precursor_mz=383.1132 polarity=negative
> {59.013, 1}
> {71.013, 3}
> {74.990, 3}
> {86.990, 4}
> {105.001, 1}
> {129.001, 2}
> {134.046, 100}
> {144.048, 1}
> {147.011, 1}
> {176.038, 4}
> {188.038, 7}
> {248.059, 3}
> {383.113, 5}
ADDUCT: [M-H]-
FORMULA: C14H20N6O5S
FRAGMENTS: 86.990 C3H3OS-
CLASS: 5-deoxy-5-thionucleosides
SMILES: Nc1ncnc2c1ncn2C1OC(CSCCC(N)C(=O)O)C(O)C1O
NAME: S-adenosylhomocysteine
INSTRUMENT: Orbitrap ID-X
COLLISION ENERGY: 30% (normalized)
